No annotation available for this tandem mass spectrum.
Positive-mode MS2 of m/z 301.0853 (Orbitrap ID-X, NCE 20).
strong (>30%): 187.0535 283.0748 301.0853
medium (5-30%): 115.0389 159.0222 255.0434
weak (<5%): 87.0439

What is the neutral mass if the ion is [M+H]+? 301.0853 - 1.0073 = 300.0780 Da.
5 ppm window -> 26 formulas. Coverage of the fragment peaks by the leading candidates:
C12H16N2O5S +0.1 ppm, 100%
C10H10F2N6O3 -0.7 ppm, 100%
C10H18F2N2O2S2 +0.8 ppm, 100%
C11H18ClFO6 +1.4 ppm, 100%
C12H16N2O5S and C10H10F2N6O3 tie on the fragments. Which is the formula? C12H16N2O5S (+0.1 ppm, RDBE 6).
Which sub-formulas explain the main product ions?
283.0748 C12H15N2O4S+, loss of water (H2O)
255.0434 C10H11N2O4S+, loss of ethanol (C2H6O)
187.0535 C7H11N2O2S+, loss of C5H6O3
159.0222 C5H7N2O2S+, loss of C7H10O3
115.0389 C5H7O3+, loss of C7H10N2O2S
87.0439 C4H7O2+, loss of C8H10N2O3S
Bond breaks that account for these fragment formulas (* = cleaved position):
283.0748 *C(=O)CCCC(=O)Nc1nc(C)c(C(=O)OCC)s1
255.0434 *C(=O)c1sc(NC(=O)CCCC(=O)O)nc1C
187.0535 *Nc1nc(C)c(C(=O)OCC)s1
159.0222 *Nc1nc(C)c(C(=O)O*)s1
The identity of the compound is s1c(NC(=O)CCCC(=O)O)nc(C)c1C(=O)OCC, formula C12H16N2O5S.
